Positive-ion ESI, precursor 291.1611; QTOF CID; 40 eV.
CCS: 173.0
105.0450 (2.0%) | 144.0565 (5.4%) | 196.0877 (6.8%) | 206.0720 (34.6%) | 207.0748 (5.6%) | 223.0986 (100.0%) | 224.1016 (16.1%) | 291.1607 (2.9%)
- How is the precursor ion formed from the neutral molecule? [M+H]+
- Candidate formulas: C18H18N4 (+2.3 ppm), C8H16F2N10 (+3.7 ppm), C14H26O4S (-4.7 ppm); 19 CHNOPSFCl formulas within 10 ppm
- Candidate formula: C18H18N4
- Propose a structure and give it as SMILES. c12ccccc1nc(-c1cccnc1)nc2NC1CCCC1
- Name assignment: N-cyclopentyl-2-(pyridin-3-yl)quinazolin-4-amine
